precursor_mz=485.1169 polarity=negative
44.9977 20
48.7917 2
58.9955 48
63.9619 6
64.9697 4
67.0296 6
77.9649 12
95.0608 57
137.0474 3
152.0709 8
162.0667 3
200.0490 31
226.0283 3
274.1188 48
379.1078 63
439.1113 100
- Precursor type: [M+HCOO]-
- Monoisotopic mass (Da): 440.1188
- Proposed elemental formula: C18H24N4O5S2
- Major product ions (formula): 439.1113 C18H23N4O5S2-, 379.1078 C16H19N4O5S-, 95.0608 C5H7N2-
- Functional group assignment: amide, methoxy, sulfonamide, thioether, benzene ring, pyrazole
- Compound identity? N-(3,5-DIMETHOXYPHENYL)-1-ETHYL-3-(THIOMORPHOLINE-4-SULFONYL)-1H-PYRAZOLE-4-CARBOXAMIDE
- Predicted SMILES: c1(S(=O)(=O)N2CCSCC2)nn(CC)cc1C(=O)Nc1cc(OC)cc(OC)c1
- Instrument: Orbitrap ID-X
- Which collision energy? merged NCE 15/20/60
